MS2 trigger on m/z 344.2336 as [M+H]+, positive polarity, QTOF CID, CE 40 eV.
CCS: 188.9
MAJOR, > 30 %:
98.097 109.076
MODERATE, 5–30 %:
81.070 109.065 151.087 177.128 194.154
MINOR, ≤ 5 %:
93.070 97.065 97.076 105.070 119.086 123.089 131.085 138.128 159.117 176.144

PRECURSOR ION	C20H30N3O2+
FRAGMENTS	177.128 C12H17O+, 151.087 C8H11N2O+, 109.076 C6H9N2+, 109.065 C7H9O+, 98.097 C6H12N+
FORMULA	C20H29N3O2
RDBE	8
GROUPS	amide, piperidine, furan, pyrazole
SMILES	CCc1ccc(C2CC(C)CCN2C(=O)CCc2cn(C)nc2C)o1
